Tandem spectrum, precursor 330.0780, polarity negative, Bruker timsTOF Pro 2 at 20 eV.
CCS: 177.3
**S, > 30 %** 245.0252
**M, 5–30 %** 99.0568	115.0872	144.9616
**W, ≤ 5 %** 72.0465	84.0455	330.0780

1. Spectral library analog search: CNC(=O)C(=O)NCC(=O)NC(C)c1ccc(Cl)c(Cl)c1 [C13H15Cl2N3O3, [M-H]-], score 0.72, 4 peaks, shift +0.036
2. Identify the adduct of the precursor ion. [M-H]-
3. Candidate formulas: C14H19Cl2N3O2 (-0.5 ppm), C9H16ClF2N5O4 (-1.8 ppm), C11H15FN5O4P (+2.1 ppm), C18H18FNS2 (-3.6 ppm); 72 CHNOPSFCl formulas within 10 ppm
4. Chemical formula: C14H19Cl2N3O2
5. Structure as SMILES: CNC(=O)CCN(C)C(=O)NC(C)c1ccc(Cl)cc1Cl
